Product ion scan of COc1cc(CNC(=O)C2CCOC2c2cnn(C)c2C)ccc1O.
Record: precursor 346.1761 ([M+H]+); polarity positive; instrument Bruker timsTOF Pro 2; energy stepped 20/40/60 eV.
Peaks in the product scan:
above 30% of base peak: [137.0603 [C8H9O2+], 346.1770 [C18H24N3O4+]]
5-30%: [94.0421, 122.0370, 149.1081 [C9H13N2+], 167.1186 [C9H15N2O+]]
below 5%: [97.0767 [C5H9N2+], 109.0767 [C6H9N2+], 135.0922 [C8H11N2+]]
